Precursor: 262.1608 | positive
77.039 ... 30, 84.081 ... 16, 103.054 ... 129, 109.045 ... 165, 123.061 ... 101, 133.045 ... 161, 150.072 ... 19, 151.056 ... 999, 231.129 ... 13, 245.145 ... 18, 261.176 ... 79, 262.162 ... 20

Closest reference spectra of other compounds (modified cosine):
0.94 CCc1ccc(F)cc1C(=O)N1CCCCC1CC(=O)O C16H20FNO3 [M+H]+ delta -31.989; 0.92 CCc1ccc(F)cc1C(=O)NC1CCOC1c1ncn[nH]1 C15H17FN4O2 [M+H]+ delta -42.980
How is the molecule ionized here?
[M+H-NH3]+
Write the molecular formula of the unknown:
C16H23FN2O
Can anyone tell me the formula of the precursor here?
C16H21FNO+
Which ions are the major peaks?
151.056 C9H8FO+, 133.045 C9H6F+, 109.045 C7H6F+
Diagnostic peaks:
109.045 = fluorobenzyl; 77.039 = phenyl
Enter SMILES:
C1CCCC(CCN)N1C(=O)c1cc(F)ccc1CC
Instrument:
Bruker timsTOF Pro 2
CE:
40 eV
Collision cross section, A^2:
156.4
